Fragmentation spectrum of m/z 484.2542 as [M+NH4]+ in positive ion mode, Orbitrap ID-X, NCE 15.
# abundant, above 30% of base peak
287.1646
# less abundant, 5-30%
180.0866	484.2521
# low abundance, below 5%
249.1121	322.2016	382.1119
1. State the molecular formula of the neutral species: C24H34O9
2. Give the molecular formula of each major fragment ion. 287.1646 C18H23O3+
3. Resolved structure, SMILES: CC(C)=CCc1cc(OC2OC(CO)C(O)C(O)C2O)cc(CC=C(C)C)c1C(O)C(=O)O
